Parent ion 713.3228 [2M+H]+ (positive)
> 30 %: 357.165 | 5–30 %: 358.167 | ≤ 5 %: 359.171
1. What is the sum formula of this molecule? C15H19F3N6O
2. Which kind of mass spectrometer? Bruker timsTOF Pro 2
3. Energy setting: 20 eV
4. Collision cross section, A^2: 267.4
